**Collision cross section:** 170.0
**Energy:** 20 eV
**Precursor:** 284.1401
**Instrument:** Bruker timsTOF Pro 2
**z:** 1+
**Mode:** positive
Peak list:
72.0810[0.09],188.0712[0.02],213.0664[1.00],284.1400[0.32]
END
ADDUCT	[M+H]+
NEUTRAL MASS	283.1321
FORMULA	C16H17N3O2
SMILES	O=C(Nc1ccnc(Oc2ccccc2)c1)N1CCCC1
NAME	N-(2-phenoxypyridin-4-yl)pyrrolidine-1-carboxamide
